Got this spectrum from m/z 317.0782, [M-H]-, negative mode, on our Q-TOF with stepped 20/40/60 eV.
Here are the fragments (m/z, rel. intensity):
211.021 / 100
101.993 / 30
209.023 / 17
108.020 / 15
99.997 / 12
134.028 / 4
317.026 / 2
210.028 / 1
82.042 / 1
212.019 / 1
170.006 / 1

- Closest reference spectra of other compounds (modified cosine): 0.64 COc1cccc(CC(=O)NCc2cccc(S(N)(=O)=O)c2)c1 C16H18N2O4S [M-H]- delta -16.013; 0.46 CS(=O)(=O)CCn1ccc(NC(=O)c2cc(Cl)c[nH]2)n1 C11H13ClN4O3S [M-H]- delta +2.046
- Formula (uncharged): C13H16F2N2O3S
- Main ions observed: 134.028 C4H8NO2S-
- Deduced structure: O=C(NCCc1cc(F)ccc1F)N1CCS(=O)(=O)CC1
